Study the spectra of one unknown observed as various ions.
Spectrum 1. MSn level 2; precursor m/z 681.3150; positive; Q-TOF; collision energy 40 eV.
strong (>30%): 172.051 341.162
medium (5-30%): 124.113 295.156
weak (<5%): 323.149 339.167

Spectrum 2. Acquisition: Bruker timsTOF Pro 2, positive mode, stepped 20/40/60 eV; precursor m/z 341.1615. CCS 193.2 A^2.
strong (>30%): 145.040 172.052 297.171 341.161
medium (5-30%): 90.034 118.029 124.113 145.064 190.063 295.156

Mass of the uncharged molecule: 340.1539 from 681.3150 as [2M+H]+; 340.1542 from 341.1615 as [M+H]+.
1. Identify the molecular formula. C18H20N4O3
2. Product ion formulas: from the [M+H]+ precursor, 297.171 C17H21N4O+, 172.052 C9H6N3O+, 124.113 C8H14N+, 118.029 C7H4NO+, 90.034 C6H4N+
3. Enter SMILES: O=C(O)C1CC2CCCCC2N1C(=O)c1ccc(-n2cncn2)cc1
